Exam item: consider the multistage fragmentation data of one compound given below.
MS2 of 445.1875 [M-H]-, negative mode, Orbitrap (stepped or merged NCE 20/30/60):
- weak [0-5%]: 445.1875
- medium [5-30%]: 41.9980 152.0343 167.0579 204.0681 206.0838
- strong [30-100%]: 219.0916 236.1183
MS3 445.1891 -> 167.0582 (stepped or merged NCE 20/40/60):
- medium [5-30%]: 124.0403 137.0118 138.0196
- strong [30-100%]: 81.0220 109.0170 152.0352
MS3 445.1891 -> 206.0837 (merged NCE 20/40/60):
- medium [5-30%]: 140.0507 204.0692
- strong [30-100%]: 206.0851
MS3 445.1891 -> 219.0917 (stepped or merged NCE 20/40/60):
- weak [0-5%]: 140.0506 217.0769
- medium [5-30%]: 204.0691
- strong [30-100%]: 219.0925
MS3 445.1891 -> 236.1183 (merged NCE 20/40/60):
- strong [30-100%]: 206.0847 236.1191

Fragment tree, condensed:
C25H25N4O4- -(C10H14N2O4)-> C15H11N2-
C25H25N4O4- -(C10H11NO4)-> C15H14N3-
Formula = C25H26N4O4
Name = 1-[2-(1H-INDOL-3-YL)-2-(PYRIDIN-3-YL)ETHYL]-3-(3,4,5-TRIMETHOXYPHENYL)UREA
Smiles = COc1cc(NC(=O)NCC(c2cccnc2)c2c[nH]c3ccccc23)cc(OC)c1OC
